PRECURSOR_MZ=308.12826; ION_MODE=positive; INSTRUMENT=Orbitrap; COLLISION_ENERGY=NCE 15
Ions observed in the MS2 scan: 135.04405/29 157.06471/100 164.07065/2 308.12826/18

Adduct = [M+H]+
Formula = C19H17NO3
Groups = amide, methoxy, benzene ring, furan
Smiles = COc1ccc(C(=O)NCc2ccc(-c3ccoc3)cc2)cc1
